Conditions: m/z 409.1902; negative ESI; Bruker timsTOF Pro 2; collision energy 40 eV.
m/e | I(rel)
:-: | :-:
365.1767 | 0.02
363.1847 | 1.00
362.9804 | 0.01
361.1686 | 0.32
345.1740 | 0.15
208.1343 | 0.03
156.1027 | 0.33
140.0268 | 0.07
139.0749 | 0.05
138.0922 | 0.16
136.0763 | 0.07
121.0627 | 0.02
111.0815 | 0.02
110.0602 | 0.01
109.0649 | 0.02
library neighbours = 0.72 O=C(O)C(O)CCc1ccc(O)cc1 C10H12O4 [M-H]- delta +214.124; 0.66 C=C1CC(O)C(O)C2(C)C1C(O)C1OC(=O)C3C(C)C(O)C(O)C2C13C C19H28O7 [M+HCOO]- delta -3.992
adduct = [M+HCOO]-
formula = C20H29ClN2O2
neutral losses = CH2O2 (formic acid from the adduct) to 363.1847
smiles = Cc1ccc(Cl)cc1N1CCC(CNC(=O)CC2CCCCC2O)C1
